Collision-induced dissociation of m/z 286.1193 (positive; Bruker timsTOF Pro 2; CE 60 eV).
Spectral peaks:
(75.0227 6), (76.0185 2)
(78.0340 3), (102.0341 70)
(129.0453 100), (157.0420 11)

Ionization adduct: [M+H]+. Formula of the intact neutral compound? C15H15N3O3. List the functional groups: carboxylic acid, amide, benzene ring, pyrrolidine. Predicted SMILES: CC1(C(=O)O)CCN(C(=O)c2ccc3nccnc3c2)C1. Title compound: 3-methyl-1-(quinoxaline-6-carbonyl)pyrrolidine-3-carboxylic acid.
